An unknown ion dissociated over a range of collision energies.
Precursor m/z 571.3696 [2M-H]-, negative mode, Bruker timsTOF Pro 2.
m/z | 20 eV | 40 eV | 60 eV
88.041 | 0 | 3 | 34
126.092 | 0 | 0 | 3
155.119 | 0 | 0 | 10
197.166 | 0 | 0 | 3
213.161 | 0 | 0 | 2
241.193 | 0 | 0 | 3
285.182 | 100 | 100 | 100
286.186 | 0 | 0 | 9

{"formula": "C14H26N2O4", "smiles": "CC1CN(C(C(=O)NC(C)C(=O)O)C(C)C)CC(C)O1"}
